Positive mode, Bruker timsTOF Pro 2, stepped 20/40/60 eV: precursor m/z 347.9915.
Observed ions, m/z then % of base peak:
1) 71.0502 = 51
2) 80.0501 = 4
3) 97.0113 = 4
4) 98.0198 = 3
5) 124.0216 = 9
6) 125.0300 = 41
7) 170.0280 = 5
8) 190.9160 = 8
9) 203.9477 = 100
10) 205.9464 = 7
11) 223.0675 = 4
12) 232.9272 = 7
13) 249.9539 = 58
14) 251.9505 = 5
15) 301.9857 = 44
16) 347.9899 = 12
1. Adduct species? [M+H]+
2. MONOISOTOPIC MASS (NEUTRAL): 346.9827
3. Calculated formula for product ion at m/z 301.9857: C11H13BrNO2S+
4. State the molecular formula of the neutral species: C12H14BrNO4S
5. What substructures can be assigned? carboxylic acid, amide, thiophene, aryl bromide
6. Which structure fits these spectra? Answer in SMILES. O=C(O)C(Cc1sccc1Br)NC(=O)C1CCCO1
